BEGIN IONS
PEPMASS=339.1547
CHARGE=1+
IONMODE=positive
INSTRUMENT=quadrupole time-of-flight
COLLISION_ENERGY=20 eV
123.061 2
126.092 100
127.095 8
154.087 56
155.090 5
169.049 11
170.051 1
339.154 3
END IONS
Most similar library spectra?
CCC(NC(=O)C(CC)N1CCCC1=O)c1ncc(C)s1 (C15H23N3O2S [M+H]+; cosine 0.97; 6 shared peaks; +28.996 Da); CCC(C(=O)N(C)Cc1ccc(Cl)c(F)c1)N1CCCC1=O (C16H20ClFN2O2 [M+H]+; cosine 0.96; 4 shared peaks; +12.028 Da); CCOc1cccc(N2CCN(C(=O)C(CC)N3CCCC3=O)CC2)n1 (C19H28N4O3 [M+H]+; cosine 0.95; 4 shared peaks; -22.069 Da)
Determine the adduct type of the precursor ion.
[M+H]+
Which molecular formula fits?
C17H23FN2O2S
What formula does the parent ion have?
C17H24FN2O2S+
Assigned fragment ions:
169.049 C9H10FS+; 154.087 C8H12NO2+; 126.092 C7H12NO+
m/z 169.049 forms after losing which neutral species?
C8H14N2O2
Substructure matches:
amide; lactam; thioether; benzene ring; aryl fluoride
Can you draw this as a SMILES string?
CCC(C(=O)NCc1ccc(F)cc1CSC)N1CCCC1=O
